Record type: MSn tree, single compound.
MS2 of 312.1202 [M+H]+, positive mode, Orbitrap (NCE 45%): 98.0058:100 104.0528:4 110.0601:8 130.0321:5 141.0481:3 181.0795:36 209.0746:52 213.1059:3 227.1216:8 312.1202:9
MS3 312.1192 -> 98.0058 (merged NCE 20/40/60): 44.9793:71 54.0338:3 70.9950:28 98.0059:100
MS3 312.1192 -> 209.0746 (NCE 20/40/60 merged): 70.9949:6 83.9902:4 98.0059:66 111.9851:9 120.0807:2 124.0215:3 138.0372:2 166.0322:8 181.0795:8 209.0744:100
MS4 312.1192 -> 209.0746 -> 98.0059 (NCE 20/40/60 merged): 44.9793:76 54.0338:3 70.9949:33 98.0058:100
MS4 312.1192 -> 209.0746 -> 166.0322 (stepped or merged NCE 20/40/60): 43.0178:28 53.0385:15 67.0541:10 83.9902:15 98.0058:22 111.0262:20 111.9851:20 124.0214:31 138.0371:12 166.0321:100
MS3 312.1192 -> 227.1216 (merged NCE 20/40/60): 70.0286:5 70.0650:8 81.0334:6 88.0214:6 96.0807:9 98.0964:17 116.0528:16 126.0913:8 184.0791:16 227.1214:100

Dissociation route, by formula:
C14H22N3OS2+ -(C10H18N2OS)-> C4H4NS+
C14H22N3OS2+ -(C4H9NS)-> C10H13N2OS+ -(C6H9NO)-> C4H4NS+
C14H22N3OS2+ -(C4H9NS)-> C10H13N2OS+ -(C2H5N)-> C8H8NOS+
C14H22N3OS2+ -(C3H3NS)-> C11H19N2OS+
Formula:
C14H21N3OS2
Which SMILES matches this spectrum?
O=C(C1CCCN(Cc2cncs2)C1)N1CCSCC1
